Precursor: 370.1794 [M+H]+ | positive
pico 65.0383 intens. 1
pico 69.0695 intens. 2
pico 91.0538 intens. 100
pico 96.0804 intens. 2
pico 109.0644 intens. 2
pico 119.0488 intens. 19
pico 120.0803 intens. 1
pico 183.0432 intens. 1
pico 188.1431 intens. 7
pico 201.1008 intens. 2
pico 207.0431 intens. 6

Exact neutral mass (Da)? 369.1720. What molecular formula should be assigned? C20H24ClN5. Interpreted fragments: 207.0431 C9H8ClN4+; 188.1431 C13H18N+; 91.0538 C7H7+. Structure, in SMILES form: CC1CCN(Cc2ccccc2)CC1N(C)c1nc(Cl)nc2[nH]ccc12. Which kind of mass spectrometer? Orbitrap ID-X. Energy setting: NCE 60%.
